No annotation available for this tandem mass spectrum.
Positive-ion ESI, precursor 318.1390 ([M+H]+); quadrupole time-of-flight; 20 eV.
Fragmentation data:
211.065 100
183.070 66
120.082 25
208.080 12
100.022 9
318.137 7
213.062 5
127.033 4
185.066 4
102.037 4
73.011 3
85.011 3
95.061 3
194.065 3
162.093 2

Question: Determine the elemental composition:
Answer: C15H19N5OS
Question: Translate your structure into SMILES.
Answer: CC(SCc1nnnn1C1CC1)C(=O)N(C)c1ccccc1
